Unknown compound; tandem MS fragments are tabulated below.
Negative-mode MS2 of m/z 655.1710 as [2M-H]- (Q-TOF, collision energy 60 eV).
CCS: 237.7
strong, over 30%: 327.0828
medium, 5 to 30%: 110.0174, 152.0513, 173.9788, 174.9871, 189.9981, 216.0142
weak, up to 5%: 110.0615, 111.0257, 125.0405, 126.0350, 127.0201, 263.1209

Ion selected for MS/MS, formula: C28H33F2N4O8S2-. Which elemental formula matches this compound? C14H17FN2O4S. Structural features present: phenol, sulfonamide, benzene ring, aryl fluoride. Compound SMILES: Cc1noc(C)c1CC(C)NS(=O)(=O)c1cc(O)cc(F)c1. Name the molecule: N-[1-(3,5-dimethyl-1,2-oxazol-4-yl)propan-2-yl]-3-fluoro-5-hydroxybenzene-1-sulfonamide.
